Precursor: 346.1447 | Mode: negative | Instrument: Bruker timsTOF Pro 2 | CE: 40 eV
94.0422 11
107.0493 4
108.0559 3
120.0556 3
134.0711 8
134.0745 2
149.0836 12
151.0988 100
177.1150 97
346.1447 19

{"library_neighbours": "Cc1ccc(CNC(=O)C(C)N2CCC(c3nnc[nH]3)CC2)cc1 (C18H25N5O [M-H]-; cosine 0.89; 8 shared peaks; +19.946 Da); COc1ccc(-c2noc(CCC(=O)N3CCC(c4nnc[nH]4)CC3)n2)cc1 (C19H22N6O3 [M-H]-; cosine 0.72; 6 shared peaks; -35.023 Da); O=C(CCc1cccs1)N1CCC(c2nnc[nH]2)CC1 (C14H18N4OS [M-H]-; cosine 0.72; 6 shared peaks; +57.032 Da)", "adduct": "[M-H]-", "candidate_formulas": "C17H22ClN5O (+2.0 ppm), C16H22N5O2P (+2.5 ppm), C9H20F3N7O4 (-2.6 ppm), C20H20F3NO (+6.6 ppm), C13H26N5O2PS (-7.2 ppm); 59 CHNOPSFCl formulas within 10 ppm", "formula": "C17H22ClN5O", "fragments": "177.1150 C9H13N4-; 151.0988 C7H11N4-; 149.0836 C7H9N4-; 134.0711 C7H8N3-; 107.0493 C7H7O-", "smiles": "C1CN(C(C)C(=O)NCc2ccccc2Cl)CCC1c1nnc[nH]1", "name": "N-[(2-chlorophenyl)methyl]-2-[4-(4H-1,2,4-triazol-3-yl)piperidin-1-yl]propanamide"}
